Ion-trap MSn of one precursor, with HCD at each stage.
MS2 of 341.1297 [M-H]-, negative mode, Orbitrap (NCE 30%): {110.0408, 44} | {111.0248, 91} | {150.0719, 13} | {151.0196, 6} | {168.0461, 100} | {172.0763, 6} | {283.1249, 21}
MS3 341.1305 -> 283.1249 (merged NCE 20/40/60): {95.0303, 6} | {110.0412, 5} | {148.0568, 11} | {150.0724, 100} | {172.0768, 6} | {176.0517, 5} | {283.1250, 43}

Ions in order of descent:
C19H18FN2O3- -(C2H2O2)-> C17H16FN2O-
- What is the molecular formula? C19H19FN2O3
- What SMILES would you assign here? c1cc(F)ccc1OCC(=O)NC1CCC(=O)NC1c1ccccc1
